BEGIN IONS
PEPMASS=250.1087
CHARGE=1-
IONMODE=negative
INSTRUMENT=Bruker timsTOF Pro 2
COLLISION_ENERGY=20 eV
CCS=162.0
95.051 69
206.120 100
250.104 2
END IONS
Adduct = [M-H]-
Neutral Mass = 251.1158
Formula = C13H17NO4
Smiles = Cc1cc(C)c(C(=O)N2CCCC2CC(=O)O)o1
